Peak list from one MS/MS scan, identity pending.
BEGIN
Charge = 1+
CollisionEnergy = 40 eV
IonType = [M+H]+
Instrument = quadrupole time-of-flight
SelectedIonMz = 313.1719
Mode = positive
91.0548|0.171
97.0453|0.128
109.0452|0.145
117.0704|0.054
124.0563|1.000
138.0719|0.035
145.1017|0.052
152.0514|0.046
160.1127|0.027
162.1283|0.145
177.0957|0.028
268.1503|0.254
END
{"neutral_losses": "CH3NO (formamide (or NH3 + CO)) to 268.1503", "formula": "C19H21FN2O", "smiles": "NC(=O)C(c1ccc(F)cc1)N1CCCC(c2ccccc2)C1"}
